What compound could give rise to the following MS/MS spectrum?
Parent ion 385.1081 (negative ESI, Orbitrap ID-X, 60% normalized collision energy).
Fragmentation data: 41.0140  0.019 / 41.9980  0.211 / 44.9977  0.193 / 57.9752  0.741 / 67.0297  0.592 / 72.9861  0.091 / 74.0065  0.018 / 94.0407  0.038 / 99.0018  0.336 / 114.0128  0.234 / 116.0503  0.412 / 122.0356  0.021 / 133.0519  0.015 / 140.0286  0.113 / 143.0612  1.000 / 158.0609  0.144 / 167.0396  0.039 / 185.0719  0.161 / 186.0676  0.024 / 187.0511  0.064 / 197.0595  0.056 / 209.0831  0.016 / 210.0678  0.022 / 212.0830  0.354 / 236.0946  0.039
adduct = [M+HCOO]-
neutral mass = 340.1106
precursor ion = C17H17N6O3S-
fragments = 212.0830 C12H10N3O-, 185.0719 C11H9N2O-, 143.0612 C9H7N2-, 116.0503 C8H6N-, 114.0128 C3H4N3S-, 99.0018 C3H3N2S-, 67.0297 C3H3N2-, 41.9980 CNO-
diagnostic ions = 41.9980 = cyanate
formula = C16H16N6OS
rdbe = 12
groups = amide, benzene ring, pyrazole
smiles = Cc1nnc(N2CC(NC(=O)c3cccc(-n4cccn4)c3)C2)s1
